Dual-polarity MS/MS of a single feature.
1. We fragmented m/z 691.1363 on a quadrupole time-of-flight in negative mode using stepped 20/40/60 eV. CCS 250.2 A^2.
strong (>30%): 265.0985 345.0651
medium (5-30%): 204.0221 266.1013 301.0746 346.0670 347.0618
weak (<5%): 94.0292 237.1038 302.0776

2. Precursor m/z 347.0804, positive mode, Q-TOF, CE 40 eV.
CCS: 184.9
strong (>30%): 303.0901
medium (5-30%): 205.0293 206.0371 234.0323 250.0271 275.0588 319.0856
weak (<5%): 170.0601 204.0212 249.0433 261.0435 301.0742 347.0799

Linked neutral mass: 346.0718 from 691.1363 as [2M-H]-; 346.0731 from 347.0804 as [M+H]+
1. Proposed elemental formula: C17H15ClN2O4
2. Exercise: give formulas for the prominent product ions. from the [M+H]+ precursor, 319.0856 C16H16ClN2O3+, 303.0901 C16H16ClN2O2+, 275.0588 C14H12ClN2O2+, 234.0323 C12H9ClNO2+, 206.0371 C11H9ClNO+
3. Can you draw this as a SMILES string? O=C(O)C1CCCN1C(=O)c1ccc(Oc2ccncc2)c(Cl)c1
4. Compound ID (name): (2R)-1-[3-chloro-4-(pyridin-4-yloxy)benzoyl]pyrrolidine-2-carboxylic acid
